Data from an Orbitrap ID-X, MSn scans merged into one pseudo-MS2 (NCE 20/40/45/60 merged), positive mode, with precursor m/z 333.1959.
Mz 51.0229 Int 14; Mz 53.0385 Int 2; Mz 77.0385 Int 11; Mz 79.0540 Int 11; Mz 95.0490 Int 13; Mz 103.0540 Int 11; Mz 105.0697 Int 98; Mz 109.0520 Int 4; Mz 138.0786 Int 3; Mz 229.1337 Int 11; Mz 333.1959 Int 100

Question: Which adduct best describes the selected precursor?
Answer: [M+H]+
Question: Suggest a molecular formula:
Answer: C22H24N2O
Question: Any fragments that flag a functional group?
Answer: 77.0385 = phenyl
Question: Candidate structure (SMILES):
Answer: c1ccc(CCn2c(C)cc(NCCc3ccccc3)cc2=O)cc1
